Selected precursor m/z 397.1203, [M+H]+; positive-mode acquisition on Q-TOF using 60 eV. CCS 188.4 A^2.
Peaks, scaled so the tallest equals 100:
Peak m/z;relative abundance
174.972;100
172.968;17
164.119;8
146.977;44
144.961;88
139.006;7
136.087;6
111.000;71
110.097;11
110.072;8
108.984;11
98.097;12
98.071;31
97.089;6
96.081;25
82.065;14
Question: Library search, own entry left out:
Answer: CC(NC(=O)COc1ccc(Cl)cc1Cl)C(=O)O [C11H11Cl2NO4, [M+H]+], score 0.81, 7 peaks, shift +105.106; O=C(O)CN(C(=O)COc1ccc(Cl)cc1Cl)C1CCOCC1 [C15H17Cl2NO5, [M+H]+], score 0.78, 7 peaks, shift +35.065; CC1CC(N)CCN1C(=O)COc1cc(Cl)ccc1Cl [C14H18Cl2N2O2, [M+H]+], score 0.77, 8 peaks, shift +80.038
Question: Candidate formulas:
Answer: C18H22Cl2N4O2 (+2.6 ppm), C15H26FN2O3PS2 (+6.0 ppm), C13H20Cl2F2N8 (-6.5 ppm), C16H15F3N6O3 (-6.9 ppm), C17H27F2O2PS2 (-7.0 ppm); 191 CHNOPSFCl formulas within 10 ppm
Question: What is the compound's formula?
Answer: C18H22Cl2N4O2
Question: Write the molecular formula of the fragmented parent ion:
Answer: C18H23Cl2N4O2+
Question: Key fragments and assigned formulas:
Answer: 174.972 C7H5Cl2O+; 146.977 C6H5Cl2+; 144.961 C6H3Cl2+; 111.000 C6H4Cl+; 98.071 C4H8N3+
Question: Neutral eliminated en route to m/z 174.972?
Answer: C11H18N4O
Question: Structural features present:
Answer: amide, benzene ring, piperidine, aryl chloride
Question: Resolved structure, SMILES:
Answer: C1(Cn2nc(C)nc2C)CCCN(C(=O)COc2cc(Cl)cc(Cl)c2)C1
Question: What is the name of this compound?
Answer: 2-(3,5-dichlorophenoxy)-1-{3-[(3,5-dimethyl-1H-1,2,4-triazol-1-yl)methyl]piperidin-1-yl}ethan-1-one
